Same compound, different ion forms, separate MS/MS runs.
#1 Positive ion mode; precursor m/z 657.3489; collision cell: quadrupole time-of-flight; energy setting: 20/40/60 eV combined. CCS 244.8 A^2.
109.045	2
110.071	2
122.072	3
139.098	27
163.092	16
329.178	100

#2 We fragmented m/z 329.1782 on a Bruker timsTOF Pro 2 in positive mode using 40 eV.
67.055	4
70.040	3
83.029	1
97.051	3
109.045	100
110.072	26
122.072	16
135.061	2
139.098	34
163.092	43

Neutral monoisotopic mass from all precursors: 328.1708 from 657.3489 as [2M+H]+; 328.1709 from 329.1782 as [M+H]+.
1. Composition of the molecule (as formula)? C18H21FN4O
2. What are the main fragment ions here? from the [M+H]+ precursor, 163.092 C11H12F+, 139.098 C6H11N4+, 110.072 C5H8N3+, 109.045 C7H6F+, 67.055 C5H7+
3. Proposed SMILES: O=C(NCc1nncn1C1CC1)C1(c2cccc(F)c2)CCCC1
